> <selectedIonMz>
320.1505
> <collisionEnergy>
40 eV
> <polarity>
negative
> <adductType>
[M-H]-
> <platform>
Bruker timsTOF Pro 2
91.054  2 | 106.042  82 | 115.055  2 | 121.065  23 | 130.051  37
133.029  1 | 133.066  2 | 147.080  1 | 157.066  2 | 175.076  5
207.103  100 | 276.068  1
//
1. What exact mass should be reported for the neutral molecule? 321.1576
2. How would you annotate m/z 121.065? C8H9O-
3. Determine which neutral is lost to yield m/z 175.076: C6H11NO3
4. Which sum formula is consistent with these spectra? C17H23NO5
5. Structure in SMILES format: COc1ccccc1CC(C)CC(=O)N1CCOCC1C(=O)O
